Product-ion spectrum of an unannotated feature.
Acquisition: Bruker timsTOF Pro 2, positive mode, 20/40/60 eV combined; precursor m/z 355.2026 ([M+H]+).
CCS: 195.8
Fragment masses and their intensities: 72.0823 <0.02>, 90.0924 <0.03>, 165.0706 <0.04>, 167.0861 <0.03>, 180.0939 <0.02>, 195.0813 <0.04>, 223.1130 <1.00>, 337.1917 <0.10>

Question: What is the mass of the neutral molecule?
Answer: 354.1943
Question: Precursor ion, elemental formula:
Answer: C21H27N2O3+
Question: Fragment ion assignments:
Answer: 337.1917 C21H25N2O2+; 223.1130 C16H15O+; 165.0706 C13H9+
Question: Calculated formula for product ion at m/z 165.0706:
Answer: C13H9+
Question: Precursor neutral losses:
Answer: H2O (water) to 337.1917
Question: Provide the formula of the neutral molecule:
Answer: C21H26N2O3
Question: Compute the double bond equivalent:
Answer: 10
Question: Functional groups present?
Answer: alcohol, urea, benzene ring
Question: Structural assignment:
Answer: CC1Cc2cc(-c3ccc(CNC(=O)NCC(C)(C)O)cc3)ccc2O1
